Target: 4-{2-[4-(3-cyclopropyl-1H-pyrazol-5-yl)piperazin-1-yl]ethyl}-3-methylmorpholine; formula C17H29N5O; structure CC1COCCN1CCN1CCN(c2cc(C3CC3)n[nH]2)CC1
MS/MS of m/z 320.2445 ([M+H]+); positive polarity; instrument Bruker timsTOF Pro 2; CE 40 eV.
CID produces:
```text
'70.066','5' C4H8N+
'128.107','69' C7H14NO+
'150.103','12' C8H12N3+
'162.103','6' C9H12N3+
'175.098','21' C9H11N4+
'176.119','7' C10H14N3+
'190.122','100'
'219.161','32' C12H19N4+
```
CCS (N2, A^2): 182.9
